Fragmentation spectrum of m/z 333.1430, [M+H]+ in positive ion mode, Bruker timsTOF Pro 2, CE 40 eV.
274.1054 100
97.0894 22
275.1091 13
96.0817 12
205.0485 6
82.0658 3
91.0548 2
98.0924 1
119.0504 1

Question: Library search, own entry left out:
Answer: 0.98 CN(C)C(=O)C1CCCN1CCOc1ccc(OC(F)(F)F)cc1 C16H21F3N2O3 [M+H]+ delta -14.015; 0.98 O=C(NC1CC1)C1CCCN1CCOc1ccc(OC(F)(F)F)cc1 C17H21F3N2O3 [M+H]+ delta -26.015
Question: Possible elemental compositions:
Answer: C12H20F4N2O4 (-0.6 ppm), C15H19F3N2O3 (+2.8 ppm), C11H18F2N8S (+4.2 ppm), C16H26FO2PS (-5.4 ppm), C20H19F3O (-9.3 ppm); 61 CHNOPSFCl formulas within 10 ppm
Question: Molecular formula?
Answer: C15H19F3N2O3
Question: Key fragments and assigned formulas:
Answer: 274.1054 C13H15F3NO2+; 205.0485 C9H8F3O2+; 97.0894 C6H11N+; 96.0817 C6H10N+; 82.0658 C5H8N+
Question: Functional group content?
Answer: amide, tertiary amine, benzene ring, pyrrolidine, trifluoromethyl
Question: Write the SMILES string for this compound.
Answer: CNC(=O)C1CCCN1CCOc1ccc(OC(F)(F)F)cc1
Question: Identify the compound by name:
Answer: N-methyl-1-{2-[4-(trifluoromethoxy)phenoxy]ethyl}pyrrolidine-2-carboxamide
